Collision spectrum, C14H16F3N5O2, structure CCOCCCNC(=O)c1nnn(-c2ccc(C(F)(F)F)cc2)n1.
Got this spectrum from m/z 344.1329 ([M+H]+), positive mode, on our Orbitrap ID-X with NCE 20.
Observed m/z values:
ProductMz & Intensity & assignment \\
102.055 & 37 & C4H8NO2+ \\
130.086 & 27 & C6H12NO2+ \\
160.037 & 7 &  \\
186.052 & 100 &  \\
187.048 & 7 &  \\
200.032 & 7 &  \\
213.027 & 31 &  \\
214.047 & 77 &  \\
214.084 & 12 &  \\
231.038 & 98 &  \\
242.053 & 15 &  \\
242.079 & 16 &  \\
248.101 & 8 &  \\
270.085 & 84 &  \\
298.091 & 28 & C12H11F3N5O+ \\
316.127 & 8 &  \\
